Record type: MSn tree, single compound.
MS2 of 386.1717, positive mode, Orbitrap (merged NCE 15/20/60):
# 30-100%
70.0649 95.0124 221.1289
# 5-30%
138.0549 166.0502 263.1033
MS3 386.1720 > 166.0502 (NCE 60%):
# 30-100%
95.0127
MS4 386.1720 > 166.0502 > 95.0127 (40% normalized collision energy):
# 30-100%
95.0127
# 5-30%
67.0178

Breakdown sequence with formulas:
C20H24N3O5+ -(C12H16N2O2)-> C8H8NO3+ -(C3H5NO)-> C5H3O2+
Question: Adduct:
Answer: [M+H]+
Question: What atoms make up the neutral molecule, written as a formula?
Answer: C20H23N3O5
Question: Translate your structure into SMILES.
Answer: COc1ccc(NC(=O)C2CCCN2C(=O)C(C)NC(=O)c2ccco2)cc1
